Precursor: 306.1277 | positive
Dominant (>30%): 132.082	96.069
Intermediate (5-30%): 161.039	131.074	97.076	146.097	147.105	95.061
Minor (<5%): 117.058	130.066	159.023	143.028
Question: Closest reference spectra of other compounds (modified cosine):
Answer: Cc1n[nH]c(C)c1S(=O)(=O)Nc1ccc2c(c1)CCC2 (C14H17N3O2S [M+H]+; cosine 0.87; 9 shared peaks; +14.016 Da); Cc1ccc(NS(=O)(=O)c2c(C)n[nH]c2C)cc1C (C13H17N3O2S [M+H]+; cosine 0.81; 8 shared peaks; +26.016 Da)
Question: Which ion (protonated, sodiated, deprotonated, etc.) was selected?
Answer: [M+H]+
Question: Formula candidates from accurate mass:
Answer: C11H22ClF2NO4 (-0.4 ppm), C15H19N3O2S (+2.1 ppm), C12H17F6NO (-3.3 ppm), C12H23ClF3NS (+4.1 ppm), C8H16FN9OS (+7.1 ppm); 40 CHNOPSFCl formulas within 10 ppm
Question: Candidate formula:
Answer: C15H19N3O2S
Question: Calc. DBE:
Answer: 8
Question: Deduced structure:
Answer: Cc1c(S(=O)(=O)N2c3ccccc3CC2(C)C)cnn1C
Question: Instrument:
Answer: Bruker timsTOF Pro 2
Question: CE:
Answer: 40 eV
Question: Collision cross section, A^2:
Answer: 171.0
